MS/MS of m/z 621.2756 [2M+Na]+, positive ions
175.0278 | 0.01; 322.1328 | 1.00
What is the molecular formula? C17H18FN3O
Calculated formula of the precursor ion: C34H36F2N6NaO2+
Major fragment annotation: 322.1328 C17H18FN3NaO+
What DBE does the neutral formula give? 10
Suggested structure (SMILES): C1CN(C(=O)NCc2ncccc2F)Cc2ccc(C)cc21
MS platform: Bruker timsTOF Pro 2
Energy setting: 20/40/60 eV combined
CCS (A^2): 245.2
